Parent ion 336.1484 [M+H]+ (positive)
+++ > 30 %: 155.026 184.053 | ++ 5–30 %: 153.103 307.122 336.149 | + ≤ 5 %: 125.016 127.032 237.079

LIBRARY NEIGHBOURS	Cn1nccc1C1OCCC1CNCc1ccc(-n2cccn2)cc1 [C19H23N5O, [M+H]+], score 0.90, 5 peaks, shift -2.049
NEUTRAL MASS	335.1401
FORMULA	C17H22ClN3O2
FRAGMENTS	307.122 C16H20ClN2O2+, 184.053 C9H11ClNO+, 155.026 C8H8ClO+, 153.103 C8H13N2O+, 125.016 C7H6Cl+
SMILES	COc1cccc(Cl)c1CNCC1CCOC1c1ccnn1C
INSTRUMENT	Bruker timsTOF Pro 2
COLLISION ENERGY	20 eV
CCS	173.7
